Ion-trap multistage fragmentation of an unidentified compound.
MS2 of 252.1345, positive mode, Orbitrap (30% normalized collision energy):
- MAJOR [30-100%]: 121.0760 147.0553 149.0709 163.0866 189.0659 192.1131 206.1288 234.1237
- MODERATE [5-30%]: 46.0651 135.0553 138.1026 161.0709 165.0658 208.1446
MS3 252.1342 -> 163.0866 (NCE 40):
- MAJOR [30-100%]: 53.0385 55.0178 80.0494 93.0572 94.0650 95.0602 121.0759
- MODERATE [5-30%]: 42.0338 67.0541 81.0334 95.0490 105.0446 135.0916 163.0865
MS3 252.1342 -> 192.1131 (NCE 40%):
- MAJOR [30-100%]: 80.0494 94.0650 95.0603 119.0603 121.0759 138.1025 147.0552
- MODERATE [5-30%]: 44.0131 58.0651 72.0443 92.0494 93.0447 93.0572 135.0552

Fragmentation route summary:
C12H18N3O3+ -(C3H7NO2)-> C9H11N2O+
C12H18N3O3+ -(C2H4O2)-> C10H14N3O+
Q: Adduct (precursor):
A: [M+H]+
Q: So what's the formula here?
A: C12H17N3O3
Q: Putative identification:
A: 1-ethyl-2-(1-methyl-1H-pyrazol-4-yl)-6-oxopiperidine-3-carboxylic acid
Q: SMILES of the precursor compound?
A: CCN1C(=O)CCC(C(=O)O)C1c1cnn(C)c1
